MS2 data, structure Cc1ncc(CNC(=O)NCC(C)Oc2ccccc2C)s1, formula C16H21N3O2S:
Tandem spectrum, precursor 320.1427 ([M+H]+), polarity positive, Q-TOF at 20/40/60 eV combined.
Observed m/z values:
strong (>30%): 320.1430 [C16H22N3O2S+] 212.0858 [C9H14N3OS+] 166.1234 [C10H16NO+] 155.0282 [C6H7N2OS+] 127.0330 [C5H7N2S+] 112.0219 [C5H6NS+] 101.0712 [C4H9N2O+] 100.0218 [C4H6NS+]
medium (5-30%): 214.0837 157.0241 97.0399 [C4H5N2O+] 88.0216 86.0058 [C3H4NS+] 70.9954
weak (<5%): 138.0666 130.0196 99.0140 [C4H5NS+] 87.0138
Collision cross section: 167.5
